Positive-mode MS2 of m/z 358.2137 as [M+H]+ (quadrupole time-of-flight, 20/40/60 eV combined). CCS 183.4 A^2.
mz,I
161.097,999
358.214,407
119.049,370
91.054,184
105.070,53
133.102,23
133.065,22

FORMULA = C20H27N3O3
SMILES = Cc1noc(CC2(O)CCCN(Cc3cccc4c3OC(C)(C)C4)C2)n1
